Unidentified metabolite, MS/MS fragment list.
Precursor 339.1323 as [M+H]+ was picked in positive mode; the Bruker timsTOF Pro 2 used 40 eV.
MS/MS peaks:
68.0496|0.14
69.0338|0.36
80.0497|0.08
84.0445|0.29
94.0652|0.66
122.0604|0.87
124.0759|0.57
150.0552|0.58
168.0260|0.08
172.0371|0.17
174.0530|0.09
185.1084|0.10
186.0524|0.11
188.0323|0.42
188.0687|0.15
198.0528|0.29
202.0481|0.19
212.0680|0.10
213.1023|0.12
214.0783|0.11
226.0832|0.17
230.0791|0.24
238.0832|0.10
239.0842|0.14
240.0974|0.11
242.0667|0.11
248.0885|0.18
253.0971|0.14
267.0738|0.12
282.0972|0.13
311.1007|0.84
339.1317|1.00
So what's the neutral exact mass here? 338.1242. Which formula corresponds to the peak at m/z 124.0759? C7H10NO+. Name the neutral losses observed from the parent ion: C2H4 (ethylene) to 311.1007. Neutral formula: C17H17F3N2O2. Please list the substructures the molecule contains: amide; benzene ring; trifluoromethyl. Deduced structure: CCN(C(=O)c1oc(C2CC2)nc1C)c1ccc(C(F)(F)F)cc1.
